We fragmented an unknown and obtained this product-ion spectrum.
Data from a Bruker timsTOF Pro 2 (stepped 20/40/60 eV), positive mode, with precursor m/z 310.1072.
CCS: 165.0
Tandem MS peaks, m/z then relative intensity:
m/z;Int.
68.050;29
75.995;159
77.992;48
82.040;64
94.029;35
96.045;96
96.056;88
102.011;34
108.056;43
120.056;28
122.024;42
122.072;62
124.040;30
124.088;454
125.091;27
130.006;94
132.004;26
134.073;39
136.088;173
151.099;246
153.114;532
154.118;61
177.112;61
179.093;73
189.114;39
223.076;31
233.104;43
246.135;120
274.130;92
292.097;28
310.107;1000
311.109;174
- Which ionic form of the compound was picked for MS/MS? [M+H]+
- Computed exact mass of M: 309.0993
- Formula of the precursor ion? C13H17ClN5O2+
- Which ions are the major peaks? 153.114 C7H13N4+, 151.099 C7H11N4+, 124.088 C6H10N3+
- Fragment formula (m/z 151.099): C7H11N4+
- Seeing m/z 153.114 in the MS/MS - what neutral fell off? C6H4ClNO2
- Which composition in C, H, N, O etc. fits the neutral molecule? C13H16ClN5O2
- How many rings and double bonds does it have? 8
- What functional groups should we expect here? amide, piperidine, aryl chloride
- Putative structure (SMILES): Cc1noc(Cl)c1CC(=O)N1CCCC(c2nnc[nH]2)C1
